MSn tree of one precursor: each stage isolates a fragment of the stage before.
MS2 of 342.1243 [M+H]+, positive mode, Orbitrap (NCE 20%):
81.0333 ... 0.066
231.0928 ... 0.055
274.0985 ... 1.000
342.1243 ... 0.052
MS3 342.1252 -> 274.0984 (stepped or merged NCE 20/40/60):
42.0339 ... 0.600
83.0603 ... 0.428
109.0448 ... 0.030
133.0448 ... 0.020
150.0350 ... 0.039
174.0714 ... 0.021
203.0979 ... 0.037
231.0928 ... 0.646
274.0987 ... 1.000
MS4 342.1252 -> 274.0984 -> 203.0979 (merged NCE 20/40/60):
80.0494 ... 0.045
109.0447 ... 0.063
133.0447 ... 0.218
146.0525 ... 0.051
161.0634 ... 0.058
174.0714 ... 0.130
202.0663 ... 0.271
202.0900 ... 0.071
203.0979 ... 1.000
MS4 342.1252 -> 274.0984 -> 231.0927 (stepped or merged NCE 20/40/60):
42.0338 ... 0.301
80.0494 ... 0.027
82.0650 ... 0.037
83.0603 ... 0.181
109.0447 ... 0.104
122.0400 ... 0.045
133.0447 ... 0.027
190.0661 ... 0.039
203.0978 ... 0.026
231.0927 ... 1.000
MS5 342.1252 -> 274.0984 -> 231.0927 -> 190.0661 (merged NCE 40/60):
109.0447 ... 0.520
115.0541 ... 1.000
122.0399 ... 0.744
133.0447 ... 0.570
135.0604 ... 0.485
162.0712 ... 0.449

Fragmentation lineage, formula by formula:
C18H17FN3O3+ -(C4H4O)-> C14H13FN3O2+ -(C2HNO2)-> C12H12FN2+
C18H17FN3O3+ -(C4H4O)-> C14H13FN3O2+ -(CHNO)-> C13H12FN2O+ -(C2H3N)-> C11H9FNO+
Formula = C18H16FN3O3
Smiles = CN1C(=O)NC(c2ccc(F)cc2)C2=C1CN(Cc1ccco1)C2=O
